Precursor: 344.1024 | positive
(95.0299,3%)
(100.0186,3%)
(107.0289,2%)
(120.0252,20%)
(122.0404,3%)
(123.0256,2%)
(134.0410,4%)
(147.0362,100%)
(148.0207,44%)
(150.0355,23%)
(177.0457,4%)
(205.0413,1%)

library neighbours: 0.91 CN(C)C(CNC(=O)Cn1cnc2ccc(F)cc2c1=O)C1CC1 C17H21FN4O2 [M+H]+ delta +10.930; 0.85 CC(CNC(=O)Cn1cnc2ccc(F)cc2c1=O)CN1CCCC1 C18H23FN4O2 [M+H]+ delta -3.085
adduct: [M+H]+
formula: C15H13F4N3O2
fragments: 177.0457 C9H6FN2O+, 134.0410 C5H6F2NO+, 120.0252 C4H4F2NO+
smiles: O=C(Cc1nc2cc(F)ccc2c(=O)[nH]1)N(CC(F)(F)F)C1CC1
instrument: Bruker timsTOF Pro 2
collision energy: 60 eV
ccs: 172.2
